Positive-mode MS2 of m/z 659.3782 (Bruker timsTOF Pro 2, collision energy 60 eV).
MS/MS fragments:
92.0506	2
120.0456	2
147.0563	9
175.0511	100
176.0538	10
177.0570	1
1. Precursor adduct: [2M+H]+
2. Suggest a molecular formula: C17H23N5O2
3. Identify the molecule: N-cyclopropyl-4-methoxy-N-(3-methylbutan-2-yl)-3-(1H-1,2,3,4-tetrazol-1-yl)benzamide
4. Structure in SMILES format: COc1ccc(C(=O)N(C2CC2)C(C)C(C)C)cc1-n1cnnn1
